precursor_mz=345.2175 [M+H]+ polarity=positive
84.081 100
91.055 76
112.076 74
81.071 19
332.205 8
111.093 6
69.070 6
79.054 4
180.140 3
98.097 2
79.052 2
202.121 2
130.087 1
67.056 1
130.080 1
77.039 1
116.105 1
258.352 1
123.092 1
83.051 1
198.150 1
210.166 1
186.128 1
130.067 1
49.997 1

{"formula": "C20H28N2O3", "smiles": "O=C(NCC1CCCC1O)C1CCCN(C(=O)Cc2ccccc2)C1", "instrument": "Bruker timsTOF Pro 2", "collision_energy": "60 eV", "ccs": "253.0"}
